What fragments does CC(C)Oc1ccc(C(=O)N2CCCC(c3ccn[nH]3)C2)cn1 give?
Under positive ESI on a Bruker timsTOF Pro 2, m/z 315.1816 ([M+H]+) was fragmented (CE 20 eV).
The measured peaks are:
m/z	Height
315.183	37.4
273.135	100.0
178.099	8.3
164.072	7.2
152.119	29.9
122.025	10.2
CCS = 180.1
